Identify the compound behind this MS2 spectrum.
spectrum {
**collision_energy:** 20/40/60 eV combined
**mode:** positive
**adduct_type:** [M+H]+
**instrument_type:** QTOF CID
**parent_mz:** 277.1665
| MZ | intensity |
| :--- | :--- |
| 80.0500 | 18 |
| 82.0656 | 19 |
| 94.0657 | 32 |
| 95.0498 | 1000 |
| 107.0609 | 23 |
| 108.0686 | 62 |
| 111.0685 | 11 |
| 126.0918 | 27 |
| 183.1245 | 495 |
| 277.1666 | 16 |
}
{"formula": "C14H20N4O2", "smiles": "Cn1cc(C2CN(Cc3ccc(C)o3)CC2OC)nn1"}
